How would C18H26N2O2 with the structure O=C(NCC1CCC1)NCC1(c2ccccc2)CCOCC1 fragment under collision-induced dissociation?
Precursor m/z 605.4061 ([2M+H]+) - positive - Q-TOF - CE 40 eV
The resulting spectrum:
Abundant (30-100%): m/z 303.207 [C18H27N2O2+], 192.139 [C12H18NO+], 86.097 [C5H12N+]
Less abundant (5-30%): m/z 157.102 [C12H13+], 129.071 [C10H9+], 175.112 [C12H15O+], 218.117 [C13H16NO2+], 129.103 [C6H13N2O+]
Collision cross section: 257.1
